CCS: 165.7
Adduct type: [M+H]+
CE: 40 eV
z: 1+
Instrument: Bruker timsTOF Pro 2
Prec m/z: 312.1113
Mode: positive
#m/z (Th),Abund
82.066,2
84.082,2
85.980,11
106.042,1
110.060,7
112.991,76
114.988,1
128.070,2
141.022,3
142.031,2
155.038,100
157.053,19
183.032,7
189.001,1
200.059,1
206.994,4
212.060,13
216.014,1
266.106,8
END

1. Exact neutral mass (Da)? 311.1037
2. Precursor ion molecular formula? C14H19ClN3O3+
3. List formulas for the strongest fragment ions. 266.106 C13H17ClN3O+, 212.060 C9H11ClN3O+, 183.032 C8H8ClN2O+, 157.053 C7H10ClN2+, 155.038 C7H8ClN2+, 112.991 C4H2ClN2+, 110.060 C6H8NO+
4. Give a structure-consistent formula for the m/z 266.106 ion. C13H17ClN3O+
5. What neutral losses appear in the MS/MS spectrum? CH2O2 (formic acid (or H2O + CO)) to 266.106
6. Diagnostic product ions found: 84.082 = tetrahydropyridinium (piperidine type)
7. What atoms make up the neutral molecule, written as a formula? C14H18ClN3O3
8. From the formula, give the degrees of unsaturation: 7
9. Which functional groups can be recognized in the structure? carboxylic acid, amide, piperidine, pyrimidine, aryl chloride
10. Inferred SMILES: C1(C(=O)O)CCN(C(=O)c2nc(C(C)C)ncc2Cl)CC1
11. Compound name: 1-[5-chloro-2-(propan-2-yl)pyrimidine-4-carbonyl]piperidine-4-carboxylic acid
